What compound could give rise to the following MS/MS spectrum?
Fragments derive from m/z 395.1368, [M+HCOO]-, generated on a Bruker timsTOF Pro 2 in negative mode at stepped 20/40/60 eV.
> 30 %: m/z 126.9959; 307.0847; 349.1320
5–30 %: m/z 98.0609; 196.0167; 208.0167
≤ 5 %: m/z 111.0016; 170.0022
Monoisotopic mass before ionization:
350.1397
Identify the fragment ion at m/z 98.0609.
C5H8NO-
What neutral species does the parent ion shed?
CH2O2 (formic acid from the adduct) to 349.1320
Proposed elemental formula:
C18H23ClN2O3
Unsaturation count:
8
Identified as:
N-{1-[5-chloro-2-(propan-2-yloxy)benzoyl]azetidin-3-yl}cyclobutanecarboxamide
Predicted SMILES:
C1CC(C(=O)NC2CN(C(=O)c3cc(Cl)ccc3OC(C)C)C2)C1
